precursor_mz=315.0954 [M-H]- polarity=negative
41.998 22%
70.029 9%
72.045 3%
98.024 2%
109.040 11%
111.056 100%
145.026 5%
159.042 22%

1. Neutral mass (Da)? 316.1035
2. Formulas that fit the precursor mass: C12H20N4O2S2 (-0.3 ppm), C19H18ClFO (-1.1 ppm), C14H15F3N2O3 (-2.5 ppm), C9H21FN4O3S2 (-3.9 ppm), C7H15F3N8OS (-4.7 ppm); 32 CHNOPSFCl formulas within 5 ppm
3. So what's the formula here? C14H15F3N2O3
4. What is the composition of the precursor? C14H14F3N2O3-
5. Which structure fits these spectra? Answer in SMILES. O=C(O)CC1C(=O)NCCN1Cc1ccccc1C(F)(F)F
6. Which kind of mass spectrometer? Orbitrap ID-X
7. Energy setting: 60% (normalized)
